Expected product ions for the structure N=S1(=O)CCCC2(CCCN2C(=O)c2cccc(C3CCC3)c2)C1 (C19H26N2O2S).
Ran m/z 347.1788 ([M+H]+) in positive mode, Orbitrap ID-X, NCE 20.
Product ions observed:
Product m/z	RelativeIntensity (%)
159.0805	9
165.0660	5
240.1383	8
241.1460	9
282.1853	90
283.1933	4
347.1783	100
